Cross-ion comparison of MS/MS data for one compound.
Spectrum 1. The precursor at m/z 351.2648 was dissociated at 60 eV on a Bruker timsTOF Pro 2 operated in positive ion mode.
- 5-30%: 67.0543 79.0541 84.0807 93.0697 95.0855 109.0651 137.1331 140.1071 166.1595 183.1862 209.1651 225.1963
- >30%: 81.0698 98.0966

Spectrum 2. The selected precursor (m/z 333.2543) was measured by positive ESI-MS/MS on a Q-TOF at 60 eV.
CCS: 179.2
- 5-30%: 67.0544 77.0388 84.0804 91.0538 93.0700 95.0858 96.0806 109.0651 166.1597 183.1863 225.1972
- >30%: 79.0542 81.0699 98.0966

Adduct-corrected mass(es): 350.2575 from 351.2648 as [M+H]+; 350.2576 from 333.2543 as [M+H-H2O]+.
{"formula": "C20H34N2O3", "fragments": "from the [M+H]+ precursor, 166.1595 C11H20N+, 98.0966 C6H12N+, 95.0855 C7H11+, 81.0698 C6H9+, 79.0541 C6H7+", "smiles": "CC(=O)N1CCCCCC1C1CCN(C(=O)CC2(O)CCCC2)CC1"}
